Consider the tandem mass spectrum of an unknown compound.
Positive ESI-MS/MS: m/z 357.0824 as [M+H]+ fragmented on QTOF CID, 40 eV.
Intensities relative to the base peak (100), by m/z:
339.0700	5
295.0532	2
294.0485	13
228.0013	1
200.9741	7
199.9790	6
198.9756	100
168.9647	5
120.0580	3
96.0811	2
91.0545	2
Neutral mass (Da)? 356.0736. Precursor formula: C15H22BrN2O3+. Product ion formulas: 339.0700 C15H20BrN2O2+; 294.0485 C14H17BrNO+; 198.9756 C8H8BrO+; 168.9647 C7H6Br+. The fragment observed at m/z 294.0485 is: C14H17BrNO+. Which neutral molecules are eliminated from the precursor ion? H2O (water) to 339.0700. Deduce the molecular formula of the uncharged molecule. C15H21BrN2O3. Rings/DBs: 6. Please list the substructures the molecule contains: amide, alcohol, methoxy, tertiary amine, benzene ring, piperidine, aryl bromide. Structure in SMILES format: COc1ccc(Br)c(CN2CCCC(O)(CC(N)=O)C2)c1.
